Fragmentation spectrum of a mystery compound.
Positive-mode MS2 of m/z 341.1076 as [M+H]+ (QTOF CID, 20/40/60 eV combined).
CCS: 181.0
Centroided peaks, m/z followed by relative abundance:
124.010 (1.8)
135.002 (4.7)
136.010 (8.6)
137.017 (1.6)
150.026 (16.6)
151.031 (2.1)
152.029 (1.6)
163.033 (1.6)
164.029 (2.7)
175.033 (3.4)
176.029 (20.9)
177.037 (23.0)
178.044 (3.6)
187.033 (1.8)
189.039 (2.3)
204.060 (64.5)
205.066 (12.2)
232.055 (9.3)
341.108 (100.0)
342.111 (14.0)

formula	C17H16N4O2S
smiles	O=C(Nc1ccccc1O)C1CCCN1c1ncnc2sccc12
name	N-(2-hydroxyphenyl)-1-{thieno[2,3-d]pyrimidin-4-yl}pyrrolidine-2-carboxamide
